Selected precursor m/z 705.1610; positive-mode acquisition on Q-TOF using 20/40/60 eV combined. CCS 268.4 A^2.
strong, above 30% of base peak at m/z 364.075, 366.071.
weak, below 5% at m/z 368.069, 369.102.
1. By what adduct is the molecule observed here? [2M+Na]+
2. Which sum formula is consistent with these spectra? C16H20ClNO3S
